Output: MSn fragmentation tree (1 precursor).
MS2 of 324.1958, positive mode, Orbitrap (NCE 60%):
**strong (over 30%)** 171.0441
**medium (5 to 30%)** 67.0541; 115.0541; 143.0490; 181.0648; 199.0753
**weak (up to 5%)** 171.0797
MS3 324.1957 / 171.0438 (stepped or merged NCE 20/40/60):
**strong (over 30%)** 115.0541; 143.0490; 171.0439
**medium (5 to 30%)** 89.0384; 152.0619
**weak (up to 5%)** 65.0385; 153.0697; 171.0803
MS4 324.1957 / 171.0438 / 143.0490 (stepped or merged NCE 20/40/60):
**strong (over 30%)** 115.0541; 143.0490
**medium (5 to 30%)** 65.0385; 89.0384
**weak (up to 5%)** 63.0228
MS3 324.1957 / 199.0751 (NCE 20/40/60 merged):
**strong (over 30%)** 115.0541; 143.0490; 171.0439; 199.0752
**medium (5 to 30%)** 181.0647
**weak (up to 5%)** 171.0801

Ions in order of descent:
C21H26NO2+, minus C10H19N gives C11H7O2+, minus CO gives C10H7O+
C21H26NO2+, minus C8H15N gives C13H11O2+
- Adduct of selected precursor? [M+H]+
- Which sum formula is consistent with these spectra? C21H25NO2
- Structure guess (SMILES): CCOc1ccc2ccccc2c1C(=O)NCCC1=CCCCC1
